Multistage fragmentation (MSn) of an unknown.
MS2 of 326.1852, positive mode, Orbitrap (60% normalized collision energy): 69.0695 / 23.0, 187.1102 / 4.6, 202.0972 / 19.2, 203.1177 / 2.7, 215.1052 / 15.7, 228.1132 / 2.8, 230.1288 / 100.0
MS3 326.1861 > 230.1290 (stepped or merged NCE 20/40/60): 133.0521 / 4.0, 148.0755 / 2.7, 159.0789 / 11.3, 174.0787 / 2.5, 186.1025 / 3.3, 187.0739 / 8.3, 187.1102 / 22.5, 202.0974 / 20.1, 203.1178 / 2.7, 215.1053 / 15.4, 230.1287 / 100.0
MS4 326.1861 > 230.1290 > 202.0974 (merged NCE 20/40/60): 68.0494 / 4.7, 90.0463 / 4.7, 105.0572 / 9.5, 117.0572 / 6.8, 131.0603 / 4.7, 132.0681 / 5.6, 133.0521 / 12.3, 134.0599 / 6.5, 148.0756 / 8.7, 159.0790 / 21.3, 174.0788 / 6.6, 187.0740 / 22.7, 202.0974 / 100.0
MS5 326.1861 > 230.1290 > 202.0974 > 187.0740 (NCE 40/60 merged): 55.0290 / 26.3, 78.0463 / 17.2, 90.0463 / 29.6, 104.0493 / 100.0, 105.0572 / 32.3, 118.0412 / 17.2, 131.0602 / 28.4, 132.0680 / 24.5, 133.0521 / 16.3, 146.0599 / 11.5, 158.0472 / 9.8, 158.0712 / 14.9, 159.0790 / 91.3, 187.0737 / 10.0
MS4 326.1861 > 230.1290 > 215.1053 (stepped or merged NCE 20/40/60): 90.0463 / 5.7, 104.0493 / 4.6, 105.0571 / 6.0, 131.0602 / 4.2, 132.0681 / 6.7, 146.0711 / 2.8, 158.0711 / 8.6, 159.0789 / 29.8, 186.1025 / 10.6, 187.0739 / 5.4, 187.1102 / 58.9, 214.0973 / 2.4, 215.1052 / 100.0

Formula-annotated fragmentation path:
C19H24N3O2+ -(C6H8O)-> C13H16N3O+ -(C2H4)-> C11H12N3O+ -(CH3)-> C10H9N3O+
C19H24N3O2+ -(C6H8O)-> C13H16N3O+ -(CH3)-> C12H13N3O+
Adduct: [M+H]+
Formula: C19H23N3O2
Name: 8-CYCLOPENTANECARBONYL-2-(3-METHOXYPHENYL)-5H,6H,7H,8H-IMIDAZO[1,2-A]PYRIMIDINE
Smiles: COc1cccc(-c2cn3c(n2)N(C(=O)C2CCCC2)CCC3)c1
